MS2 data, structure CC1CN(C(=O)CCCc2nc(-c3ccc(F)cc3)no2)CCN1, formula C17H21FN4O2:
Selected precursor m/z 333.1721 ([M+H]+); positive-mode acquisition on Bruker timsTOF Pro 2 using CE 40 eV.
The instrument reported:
mz	rel_int
205.0777	16
197.1297	8
191.0625	32
169.1343	100
163.0312	14
162.0723	5
151.0671	10
140.0713	10
138.0925	15
137.0515	84
112.0761	6
101.1077	82
99.0921	25
98.0602	5
95.0291	4
86.0606	4
84.0810	20
